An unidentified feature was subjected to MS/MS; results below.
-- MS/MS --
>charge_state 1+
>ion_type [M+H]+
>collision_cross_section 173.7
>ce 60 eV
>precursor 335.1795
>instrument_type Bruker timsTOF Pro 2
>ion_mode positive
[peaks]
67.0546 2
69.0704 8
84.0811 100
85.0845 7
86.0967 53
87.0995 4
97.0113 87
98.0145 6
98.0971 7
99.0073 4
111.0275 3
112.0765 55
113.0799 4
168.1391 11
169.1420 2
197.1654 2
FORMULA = C18H26N2O2S
NAME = 1-[4-(piperidine-1-carbonyl)piperidin-1-yl]-3-(thiophen-2-yl)propan-1-one
SMILES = O=C(CCc1cccs1)N1CCC(C(=O)N2CCCCC2)CC1
